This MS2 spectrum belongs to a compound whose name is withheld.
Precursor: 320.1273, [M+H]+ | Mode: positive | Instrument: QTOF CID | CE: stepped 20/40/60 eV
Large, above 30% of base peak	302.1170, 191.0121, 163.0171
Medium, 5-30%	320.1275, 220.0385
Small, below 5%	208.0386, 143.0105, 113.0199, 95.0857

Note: [M+H]+ assumed; M = 320.1273 - 1.0073 = 319.1200 Da.
Formula: C15H17F4NO2, +1.5 ppm, RDBE 6 (one of 51 candidates at 10 ppm).
Subformula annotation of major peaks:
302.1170 C15H16F4NO+, loss of water (H2O)
220.0385 C9H6F4NO+, loss of C6H12O
191.0121 C8H3F4O+, loss of C7H15NO
163.0171 C7H3F4+, loss of C8H15NO2
95.0857 C7H11+, loss of C8H7F4NO2
Suggested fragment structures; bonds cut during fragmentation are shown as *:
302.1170 *C(C)C1CCN(C(=O)c2cccc(C(F)(F)F)c2F)CC1
191.0121 *C(=O)c1cccc(C(F)(F)F)c1F
163.0171 *c1cccc(C(F)(F)F)c1F
Identification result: 1-{1-[2-fluoro-3-(trifluoromethyl)benzoyl]piperidin-4-yl}ethan-1-ol (C15H17F4NO2) with SMILES CC(O)C1CCN(C(=O)c2cccc(C(F)(F)F)c2F)CC1.
